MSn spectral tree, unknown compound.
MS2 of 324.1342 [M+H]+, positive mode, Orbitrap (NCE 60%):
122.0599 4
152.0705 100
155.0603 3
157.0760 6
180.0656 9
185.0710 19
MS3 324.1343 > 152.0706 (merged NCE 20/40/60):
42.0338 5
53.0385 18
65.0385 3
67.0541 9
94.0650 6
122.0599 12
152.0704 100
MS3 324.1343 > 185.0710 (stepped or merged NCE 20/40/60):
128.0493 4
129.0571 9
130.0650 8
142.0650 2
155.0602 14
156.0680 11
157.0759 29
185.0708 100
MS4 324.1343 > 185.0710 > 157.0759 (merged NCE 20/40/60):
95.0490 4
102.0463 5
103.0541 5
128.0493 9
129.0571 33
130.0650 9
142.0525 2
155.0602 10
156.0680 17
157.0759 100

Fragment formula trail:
C18H18N3O3+ -(C10H8N2O)-> C8H10NO2+
C18H18N3O3+ -(C7H9NO2)-> C11H9N2O+ -(CO)-> C10H9N2+
Q: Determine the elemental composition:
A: C18H17N3O3
Q: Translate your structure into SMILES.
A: Cc1cc(=O)c(OCC(=O)Nc2cccc3cccnc23)cn1C
